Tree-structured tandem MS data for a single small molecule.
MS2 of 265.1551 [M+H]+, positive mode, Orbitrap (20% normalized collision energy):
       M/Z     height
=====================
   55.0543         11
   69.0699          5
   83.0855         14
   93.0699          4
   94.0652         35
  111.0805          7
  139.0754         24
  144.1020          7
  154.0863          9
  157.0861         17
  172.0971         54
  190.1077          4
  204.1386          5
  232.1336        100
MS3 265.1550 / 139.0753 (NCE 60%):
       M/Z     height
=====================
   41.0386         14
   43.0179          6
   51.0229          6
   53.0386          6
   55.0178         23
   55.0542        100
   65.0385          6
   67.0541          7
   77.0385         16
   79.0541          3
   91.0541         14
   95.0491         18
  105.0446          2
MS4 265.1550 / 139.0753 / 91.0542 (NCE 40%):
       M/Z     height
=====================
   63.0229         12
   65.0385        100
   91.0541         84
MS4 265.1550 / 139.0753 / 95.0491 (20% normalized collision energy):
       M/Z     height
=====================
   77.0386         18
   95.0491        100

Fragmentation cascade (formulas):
C14H21N2O3+, minus C6H10N2O gives C8H11O2+, minus CH4O2 gives C7H7+
C14H21N2O3+, minus C6H10N2O gives C8H11O2+, minus C2H4O gives C6H7O+
FORMULA	C14H20N2O3
NP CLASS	Amino acids and Peptides > Small peptides > Dipeptides
SMILES	O=C(CCCCCCC(=O)Nc1ccccc1)NO
NAME	Vorinostat
REPORTED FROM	Humicola fuscoatra
